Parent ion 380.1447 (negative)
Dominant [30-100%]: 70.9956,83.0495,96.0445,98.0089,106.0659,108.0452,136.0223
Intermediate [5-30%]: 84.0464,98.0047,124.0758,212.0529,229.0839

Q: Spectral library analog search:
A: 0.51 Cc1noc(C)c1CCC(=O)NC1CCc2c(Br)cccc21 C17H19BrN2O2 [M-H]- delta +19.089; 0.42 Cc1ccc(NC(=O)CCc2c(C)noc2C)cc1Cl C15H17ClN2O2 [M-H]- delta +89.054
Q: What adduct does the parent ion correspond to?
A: [M-H]-
Q: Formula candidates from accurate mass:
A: C21H23N3O2S (+2.3 ppm), C23H21F2NO2 (-5.4 ppm), C14H26ClFN5O2P (+6.1 ppm), C13H22ClF2N7O2 (+7.4 ppm), C11H25ClN9O2P (-9.9 ppm); 91 CHNOPSFCl formulas within 10 ppm
Q: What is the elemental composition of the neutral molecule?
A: C21H23N3O2S
Q: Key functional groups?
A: amide; benzene ring; thiazole
Q: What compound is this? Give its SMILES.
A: Cc1noc(C)c1CCC(=O)NC1CCCc2nc(-c3ccccc3)sc21
Q: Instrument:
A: Bruker timsTOF Pro 2
Q: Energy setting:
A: 60 eV
Q: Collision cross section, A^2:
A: 197.4
